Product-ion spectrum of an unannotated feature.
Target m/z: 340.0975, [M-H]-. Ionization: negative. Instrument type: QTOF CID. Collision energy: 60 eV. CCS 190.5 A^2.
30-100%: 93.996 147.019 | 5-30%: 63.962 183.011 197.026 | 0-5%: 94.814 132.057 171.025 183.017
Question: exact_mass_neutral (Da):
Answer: 341.1045
Question: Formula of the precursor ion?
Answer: C14H18N3O5S-
Question: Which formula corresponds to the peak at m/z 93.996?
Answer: CH4NO2S-
Question: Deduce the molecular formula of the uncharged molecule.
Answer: C14H19N3O5S
Question: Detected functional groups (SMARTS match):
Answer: lactone; amide; sulfonamide; pyridine
Question: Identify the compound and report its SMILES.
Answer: O=C1OC(C)(C)CC1(C)NC(=O)c1ccc(S(=O)(=O)NC)nc1
